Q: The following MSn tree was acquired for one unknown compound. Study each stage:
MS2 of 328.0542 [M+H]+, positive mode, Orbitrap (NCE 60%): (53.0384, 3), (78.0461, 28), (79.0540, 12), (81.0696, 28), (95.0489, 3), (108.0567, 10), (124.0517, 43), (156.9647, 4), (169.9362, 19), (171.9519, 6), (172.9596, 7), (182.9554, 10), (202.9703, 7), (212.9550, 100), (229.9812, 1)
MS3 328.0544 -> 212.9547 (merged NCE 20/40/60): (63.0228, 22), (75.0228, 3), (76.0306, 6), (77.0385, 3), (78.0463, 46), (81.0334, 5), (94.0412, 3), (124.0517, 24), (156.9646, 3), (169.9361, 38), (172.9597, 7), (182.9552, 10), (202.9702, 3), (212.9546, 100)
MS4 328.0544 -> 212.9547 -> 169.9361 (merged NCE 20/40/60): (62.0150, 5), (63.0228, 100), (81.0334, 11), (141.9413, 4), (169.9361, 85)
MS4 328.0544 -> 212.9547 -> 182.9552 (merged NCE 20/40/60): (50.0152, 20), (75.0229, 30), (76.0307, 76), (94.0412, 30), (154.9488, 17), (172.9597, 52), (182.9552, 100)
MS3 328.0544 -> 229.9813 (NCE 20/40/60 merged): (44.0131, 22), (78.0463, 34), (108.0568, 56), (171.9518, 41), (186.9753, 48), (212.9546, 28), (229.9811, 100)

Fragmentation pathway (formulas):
C14H19BrNO3+ -(C6H13NO)-> C8H6BrO2+ -(C2H3O)-> C6H3BrO+
C14H19BrNO3+ -(C6H10O)-> C8H9BrNO2+
formula	C14H18BrNO3
smiles	COc1ccc(Br)c(C(=O)NCC2(O)CCCC2)c1
